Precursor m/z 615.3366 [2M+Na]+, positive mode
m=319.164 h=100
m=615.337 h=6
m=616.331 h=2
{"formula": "C15H24N2O4", "rdbe": "5", "instrument": "Bruker timsTOF Pro 2", "collision_energy": "20 eV", "ccs": "231.6"}
